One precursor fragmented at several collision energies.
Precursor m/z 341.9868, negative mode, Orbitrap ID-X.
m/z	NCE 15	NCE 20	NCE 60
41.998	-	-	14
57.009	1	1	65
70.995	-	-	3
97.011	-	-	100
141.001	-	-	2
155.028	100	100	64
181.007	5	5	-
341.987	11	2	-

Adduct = [M-H]-
Fragments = 97.011 C5H5S-, 57.009 CHN2O-, 41.998 CNO-
Formula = C13H11Cl2N3O2S
Smiles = Cc1ccsc1C(=O)NNC(=O)Nc1ccc(Cl)c(Cl)c1
Name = N-(3,4-dichlorophenyl)-2-[(3-methylthien-2-yl)carbonyl]hydrazinecarboxamide
